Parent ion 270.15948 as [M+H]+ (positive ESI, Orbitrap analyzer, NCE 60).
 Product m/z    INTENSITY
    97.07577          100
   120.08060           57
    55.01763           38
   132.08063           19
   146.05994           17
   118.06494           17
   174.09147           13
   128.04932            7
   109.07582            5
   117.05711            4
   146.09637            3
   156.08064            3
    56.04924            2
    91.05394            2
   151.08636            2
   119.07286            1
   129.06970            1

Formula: C16H19N3O
Smiles: Cc1cc(C)n(CCC(=O)N2CCc3ccccc32)n1
